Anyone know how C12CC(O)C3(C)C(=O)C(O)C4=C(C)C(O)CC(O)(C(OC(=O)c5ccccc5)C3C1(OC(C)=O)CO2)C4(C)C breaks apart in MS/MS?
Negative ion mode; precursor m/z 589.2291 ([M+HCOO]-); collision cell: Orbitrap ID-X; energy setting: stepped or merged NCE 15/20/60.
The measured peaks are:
MZ | Height
44.9978 | 4
121.0291 | 100
391.1749 | 41
421.1837 | 5
543.2218 | 29
